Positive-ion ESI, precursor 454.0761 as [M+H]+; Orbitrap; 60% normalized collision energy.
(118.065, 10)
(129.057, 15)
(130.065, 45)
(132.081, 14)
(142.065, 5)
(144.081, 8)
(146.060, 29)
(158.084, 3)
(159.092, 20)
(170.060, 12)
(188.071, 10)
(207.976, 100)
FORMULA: C22H20BrN3O3
PRECURSOR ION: C22H21BrN3O3+
DIAGNOSTIC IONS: 159.092 = tryptophan immonium; 130.065 = indolylmethyl (quinolinium)
CLASS: Organic acids and derivatives > Carboxylic acids and derivatives
GROUPS: carboxylic acid, amide, benzene ring, indole, aryl bromide
SMILES: O=C(CCn1ccc2ccc(Br)cc21)NC(Cc1c[nH]c2ccccc12)C(=O)O
